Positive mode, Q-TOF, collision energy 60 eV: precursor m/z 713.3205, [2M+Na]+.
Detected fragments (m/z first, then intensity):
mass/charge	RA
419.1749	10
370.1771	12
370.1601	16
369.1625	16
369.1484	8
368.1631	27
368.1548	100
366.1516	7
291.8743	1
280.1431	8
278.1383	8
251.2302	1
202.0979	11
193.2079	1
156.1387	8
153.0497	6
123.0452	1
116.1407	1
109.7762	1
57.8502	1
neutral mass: 345.1653
formula: C19H21F2N3O
rdbe: 10
groups: amide; benzene ring; pyrazole; aryl fluoride
smiles: O=C(NC1CCCCC1n1cccn1)C1CC1c1c(F)cccc1F
